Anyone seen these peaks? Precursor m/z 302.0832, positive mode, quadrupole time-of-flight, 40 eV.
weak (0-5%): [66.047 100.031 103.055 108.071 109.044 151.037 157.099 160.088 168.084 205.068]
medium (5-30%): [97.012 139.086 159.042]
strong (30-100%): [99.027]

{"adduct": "[M+H-H2O]+", "neutral_mass": "319.0854", "formula": "C14H16F3NO2S", "rdbe": "6", "smiles": "c1(C(F)(F)F)ccc(CC(=O)NCC2(O)CCSC2)cc1", "name": "N-[(3-hydroxythiolan-3-yl)methyl]-2-[4-(trifluoromethyl)phenyl]acetamide"}
